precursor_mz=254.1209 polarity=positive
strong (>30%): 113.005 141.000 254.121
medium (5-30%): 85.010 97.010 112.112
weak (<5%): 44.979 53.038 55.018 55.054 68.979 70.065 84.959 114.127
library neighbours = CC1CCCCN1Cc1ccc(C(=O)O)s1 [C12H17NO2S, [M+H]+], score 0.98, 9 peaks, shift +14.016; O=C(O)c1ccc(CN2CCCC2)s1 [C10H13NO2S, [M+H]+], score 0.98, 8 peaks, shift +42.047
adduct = [M+H]+
formula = C13H19NO2S
fragments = 141.000 C6H5O2S+; 113.005 C5H5OS+; 112.112 C7H14N+; 97.010 C5H5S+; 85.010 C4H5S+; 53.038 C4H5+
smiles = CC1CCCC(C)N1Cc1ccc(C(=O)O)s1
instrument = Orbitrap ID-X
collision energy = NCE 20/30/60 merged
